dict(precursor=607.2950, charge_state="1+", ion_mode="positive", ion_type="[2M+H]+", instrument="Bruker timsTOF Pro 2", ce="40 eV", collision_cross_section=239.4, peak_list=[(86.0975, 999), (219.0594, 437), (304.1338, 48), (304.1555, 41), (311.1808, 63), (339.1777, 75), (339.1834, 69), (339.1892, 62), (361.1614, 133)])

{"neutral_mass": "303.1444", "formula": "C13H17N7O2", "fragments": "86.0975 C5H12N+", "smiles": "CC(C)(C)C(NCc1ccon1)c1nc(-c2nnc[nH]2)no1", "name": "{2,2-dimethyl-1-[3-(4H-1,2,4-triazol-3-yl)-1,2,4-oxadiazol-5-yl]propyl}[(1,2-oxazol-3-yl)methyl]amine"}
